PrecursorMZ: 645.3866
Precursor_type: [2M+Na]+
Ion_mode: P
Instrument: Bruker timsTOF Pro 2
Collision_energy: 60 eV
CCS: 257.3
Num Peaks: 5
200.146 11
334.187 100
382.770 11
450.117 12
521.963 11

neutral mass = 311.1998
formula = C19H25N3O
fragments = 334.187 C19H25N3NaO+
